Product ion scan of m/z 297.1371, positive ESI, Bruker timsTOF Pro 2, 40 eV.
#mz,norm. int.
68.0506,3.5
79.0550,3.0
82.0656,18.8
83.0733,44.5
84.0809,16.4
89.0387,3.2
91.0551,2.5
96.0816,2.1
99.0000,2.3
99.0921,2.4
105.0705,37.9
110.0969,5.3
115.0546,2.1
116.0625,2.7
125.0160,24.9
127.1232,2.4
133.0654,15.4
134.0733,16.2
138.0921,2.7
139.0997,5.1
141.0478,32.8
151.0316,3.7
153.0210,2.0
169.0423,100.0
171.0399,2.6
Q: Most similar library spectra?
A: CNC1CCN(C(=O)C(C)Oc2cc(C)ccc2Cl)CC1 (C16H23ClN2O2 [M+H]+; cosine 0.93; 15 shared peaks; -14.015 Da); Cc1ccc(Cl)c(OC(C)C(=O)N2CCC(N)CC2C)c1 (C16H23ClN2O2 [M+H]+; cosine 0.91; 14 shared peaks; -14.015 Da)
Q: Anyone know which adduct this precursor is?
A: [M+H]+
Q: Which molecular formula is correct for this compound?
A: C15H21ClN2O2
Q: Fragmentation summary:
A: 169.0423 C9H10ClO+, 105.0705 C8H9+, 83.0733 C5H9N+
Q: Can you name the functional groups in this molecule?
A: amide; primary amine; benzene ring; piperidine; aryl chloride
Q: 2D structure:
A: Cc1ccc(Cl)c(OC(C)C(=O)N2CCC(N)CC2)c1
Q: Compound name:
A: 1-(4-aminopiperidin-1-yl)-2-(2-chloro-5-methylphenoxy)propan-1-one
